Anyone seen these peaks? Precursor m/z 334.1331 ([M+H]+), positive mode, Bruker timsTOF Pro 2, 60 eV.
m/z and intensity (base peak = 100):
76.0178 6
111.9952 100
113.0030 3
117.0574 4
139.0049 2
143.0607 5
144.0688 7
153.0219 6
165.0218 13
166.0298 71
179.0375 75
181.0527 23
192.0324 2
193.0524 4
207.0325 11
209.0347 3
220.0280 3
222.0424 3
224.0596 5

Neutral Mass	333.1244
Formula	C17H20ClN3O2
Groups	amide; pyridine; imidazole; aryl chloride
Smiles	CCc1nc2ccc(Cl)cn2c1C(=O)NC1CC12CCOCC2
